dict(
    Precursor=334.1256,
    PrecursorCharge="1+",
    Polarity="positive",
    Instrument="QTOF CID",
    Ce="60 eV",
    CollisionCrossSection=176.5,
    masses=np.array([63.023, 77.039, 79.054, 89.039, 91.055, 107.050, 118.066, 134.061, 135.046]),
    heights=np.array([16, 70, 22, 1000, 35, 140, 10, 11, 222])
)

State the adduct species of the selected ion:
[M+H]+
Formula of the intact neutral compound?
C18H17F2NO3
Assigned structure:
O=C(c1cccc(CO)c1)N1CC(O)CC1c1cc(F)ccc1F
